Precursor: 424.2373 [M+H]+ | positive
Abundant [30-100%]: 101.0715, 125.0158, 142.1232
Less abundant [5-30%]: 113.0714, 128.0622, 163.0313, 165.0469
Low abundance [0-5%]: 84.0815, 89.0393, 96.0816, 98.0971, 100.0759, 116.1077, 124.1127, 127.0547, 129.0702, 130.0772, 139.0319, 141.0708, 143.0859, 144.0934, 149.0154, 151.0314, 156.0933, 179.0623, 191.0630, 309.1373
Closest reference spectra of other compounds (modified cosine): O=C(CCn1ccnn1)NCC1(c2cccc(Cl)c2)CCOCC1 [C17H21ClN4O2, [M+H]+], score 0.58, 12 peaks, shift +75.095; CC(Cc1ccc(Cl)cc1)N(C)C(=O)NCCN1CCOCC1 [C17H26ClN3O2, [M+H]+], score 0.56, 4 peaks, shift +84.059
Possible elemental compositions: C17H31F2N5O5 (+1.6 ppm), C22H34ClN3O3 (+2.7 ppm), C20H31ClFN7 (-3.1 ppm); 70 CHNOPSFCl formulas within 10 ppm
From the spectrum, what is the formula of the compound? C22H34ClN3O3
Characteristic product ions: 125.0158 = chlorobenzyl
Hydrogen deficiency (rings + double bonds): 7
Proposed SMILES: CC1CN(CCN(C)C(=O)NCC2(c3ccc(Cl)cc3)CCOCC2)CC(C)O1
MS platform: Bruker timsTOF Pro 2
Energy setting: 60 eV
Collision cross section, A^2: 200.6
